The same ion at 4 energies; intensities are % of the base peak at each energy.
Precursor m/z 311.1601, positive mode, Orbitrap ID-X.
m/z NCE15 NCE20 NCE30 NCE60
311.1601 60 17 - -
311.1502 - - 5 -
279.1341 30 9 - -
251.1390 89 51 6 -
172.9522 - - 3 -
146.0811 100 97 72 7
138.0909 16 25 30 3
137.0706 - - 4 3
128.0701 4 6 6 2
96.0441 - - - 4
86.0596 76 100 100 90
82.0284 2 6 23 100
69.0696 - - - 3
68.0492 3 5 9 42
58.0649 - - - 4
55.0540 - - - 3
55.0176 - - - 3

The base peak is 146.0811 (C6H12NO3+) when the collision energy is low and 82.0284 (C4H4NO+) when it is high.
- Adduct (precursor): [M+H]+
- Major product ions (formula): 279.1341 C14H19N2O4+; 251.1390 C13H19N2O3+; 146.0811 C6H12NO3+; 138.0909 C8H12NO+; 86.0596 C4H8NO+; 82.0284 C4H4NO+; 68.0492 C4H6N+
- Empirical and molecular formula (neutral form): C15H22N2O5
- Deduced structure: COC(=O)C1CC(O)CN1C(=O)C(c1cc(C)no1)C(C)C
